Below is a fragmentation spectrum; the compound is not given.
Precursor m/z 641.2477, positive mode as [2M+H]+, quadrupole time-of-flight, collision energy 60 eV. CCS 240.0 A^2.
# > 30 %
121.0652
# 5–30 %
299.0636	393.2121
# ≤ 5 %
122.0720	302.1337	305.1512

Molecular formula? C16H20N2O3S. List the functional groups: methoxy; secondary amine; sulfonamide; benzene ring. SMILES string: COc1ccc(CNC(C)c2ccc(S(N)(=O)=O)cc2)cc1.
